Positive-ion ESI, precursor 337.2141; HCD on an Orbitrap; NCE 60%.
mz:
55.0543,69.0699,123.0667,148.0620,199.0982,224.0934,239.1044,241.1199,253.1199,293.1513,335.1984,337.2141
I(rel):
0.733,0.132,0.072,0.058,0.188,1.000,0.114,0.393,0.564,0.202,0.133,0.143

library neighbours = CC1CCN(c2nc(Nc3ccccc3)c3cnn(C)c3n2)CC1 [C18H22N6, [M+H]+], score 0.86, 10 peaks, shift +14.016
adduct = [M+H]+
candidate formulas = C19H24N6 (+1.7 ppm), C11H25F5N6 (+2.2 ppm), C18H29ClN4 (-3.7 ppm), C15H32N2O4S (-4.3 ppm); 13 CHNOPSFCl formulas within 5 ppm
formula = C19H24N6
rdbe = 11
groups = aniline nitrogen, benzene ring, piperidine, pyrazole, pyrimidine
smiles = n1cc2c(Nc3ccccc3)nc(N3CC(C)CC(C)C3)nc2n1C
name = 6-(3,5-dimethylpiperidin-1-yl)-1-methyl-N-phenyl-1H-pyrazolo(3,4-d)pyrimidin-4-amine
